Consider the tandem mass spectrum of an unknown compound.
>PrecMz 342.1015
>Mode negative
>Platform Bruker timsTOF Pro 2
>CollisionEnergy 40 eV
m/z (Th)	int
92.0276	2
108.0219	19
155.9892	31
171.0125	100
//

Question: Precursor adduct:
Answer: [M+HCOO]-
Question: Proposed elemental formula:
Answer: C14H19NO4S
Question: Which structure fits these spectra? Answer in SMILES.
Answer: c1cc(S(C)(=O)=O)ccc1OCCNC(=O)C1CCC1
